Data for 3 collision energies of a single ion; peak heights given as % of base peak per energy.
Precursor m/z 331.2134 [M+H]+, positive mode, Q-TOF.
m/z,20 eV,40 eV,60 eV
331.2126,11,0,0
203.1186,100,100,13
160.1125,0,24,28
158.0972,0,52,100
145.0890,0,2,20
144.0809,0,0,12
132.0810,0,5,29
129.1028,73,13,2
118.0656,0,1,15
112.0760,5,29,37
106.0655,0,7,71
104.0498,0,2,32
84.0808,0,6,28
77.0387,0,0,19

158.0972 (C11H12N+) becomes the base peak at high energy, while 203.1186 (C12H15N2O+) holds that role at low energy.
1. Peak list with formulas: 203.1186 C12H15N2O+; 160.1125 C11H14N+; 158.0972 C11H12N+; 145.0890 C10H11N+; 144.0809 C10H10N+; 132.0810 C9H10N+; 129.1028 C6H13N2O+; 118.0656 C8H8N+
2. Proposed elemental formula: C18H26N4O2
3. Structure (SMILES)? NC(=O)C1CCN(C(=O)NCC2CCN(c3ccccc3)C2)CC1
